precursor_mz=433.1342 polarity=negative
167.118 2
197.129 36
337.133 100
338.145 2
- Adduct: [M+HCOO]-
- What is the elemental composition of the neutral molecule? C18H23ClF2N2O3
- Lost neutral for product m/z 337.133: C2H2F2O2
- Molecular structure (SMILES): O=C(NCc1cc(Cl)ccc1OC(F)F)C1COCCN1C1CCCC1
- Instrument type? Bruker timsTOF Pro 2
- Energy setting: 40 eV
- Collision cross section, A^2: 193.2
